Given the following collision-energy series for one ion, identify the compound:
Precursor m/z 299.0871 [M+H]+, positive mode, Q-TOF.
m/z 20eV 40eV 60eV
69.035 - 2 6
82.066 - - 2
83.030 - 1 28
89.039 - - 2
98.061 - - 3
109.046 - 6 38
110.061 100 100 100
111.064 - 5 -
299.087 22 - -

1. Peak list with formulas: 109.046 C7H6F+
2. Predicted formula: C13H15FN2O3S
3. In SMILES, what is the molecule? Cc1cc(S(=O)(=O)NCc2nc(C)c(C)o2)ccc1F
